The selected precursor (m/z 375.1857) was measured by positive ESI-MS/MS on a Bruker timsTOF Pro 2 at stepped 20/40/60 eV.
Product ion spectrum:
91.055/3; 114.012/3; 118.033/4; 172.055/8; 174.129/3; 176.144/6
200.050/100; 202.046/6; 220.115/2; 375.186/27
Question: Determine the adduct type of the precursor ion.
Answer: [M+H]+
Question: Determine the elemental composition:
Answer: C19H26N4O2S
Question: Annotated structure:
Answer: COCCn1cnnc1SCC(=O)N1CCC(Cc2ccccc2)CC1
